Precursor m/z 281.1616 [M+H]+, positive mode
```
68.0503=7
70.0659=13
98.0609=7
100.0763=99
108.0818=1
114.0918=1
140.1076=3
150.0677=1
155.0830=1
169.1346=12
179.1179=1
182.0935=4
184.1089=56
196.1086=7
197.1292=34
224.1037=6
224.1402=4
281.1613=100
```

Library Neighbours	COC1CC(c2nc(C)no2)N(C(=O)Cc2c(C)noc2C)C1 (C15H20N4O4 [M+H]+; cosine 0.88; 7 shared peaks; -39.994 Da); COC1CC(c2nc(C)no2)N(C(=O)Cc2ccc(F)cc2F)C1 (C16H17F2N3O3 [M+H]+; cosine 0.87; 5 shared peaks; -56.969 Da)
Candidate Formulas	C13H20N4O3 (+2.8 ppm), C12H25ClN2O3 (-3.7 ppm), C10H24N4O3S (-9.2 ppm); 12 CHNOPSFCl formulas within 10 ppm
Formula	C13H20N4O3
Fragments	197.1292 C10H17N2O2+; 184.1089 C8H14N3O2+; 169.1346 C9H17N2O+; 100.0763 C5H10NO+; 70.0659 C4H8N+
Diagnostic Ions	70.0659 = pyrrolinium (proline/pyrrolidine immonium)
Smiles	c1(C)noc(C2CC(OC)CN2C(=O)CNC2CC2)n1
Instrument	Bruker timsTOF Pro 2
Collision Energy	stepped 20/40/60 eV
Ccs	169.0
